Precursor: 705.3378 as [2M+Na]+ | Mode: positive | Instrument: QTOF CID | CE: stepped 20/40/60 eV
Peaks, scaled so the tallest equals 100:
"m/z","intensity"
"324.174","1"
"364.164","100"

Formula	C19H23N3O3
Precursor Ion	C38H46N6NaO6+
Fragments	364.164 C19H23N3NaO3+
